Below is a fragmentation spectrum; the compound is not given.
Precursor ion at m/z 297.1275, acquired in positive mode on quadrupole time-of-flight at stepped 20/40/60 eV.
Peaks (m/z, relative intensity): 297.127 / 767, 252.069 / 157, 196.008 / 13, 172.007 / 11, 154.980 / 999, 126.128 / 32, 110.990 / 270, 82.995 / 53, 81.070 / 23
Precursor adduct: [M+H]+. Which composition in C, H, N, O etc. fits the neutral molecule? C14H20N2O3S. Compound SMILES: CN(C)C1CC(NC(=O)c2ccc(C(=O)O)s2)C1(C)C.
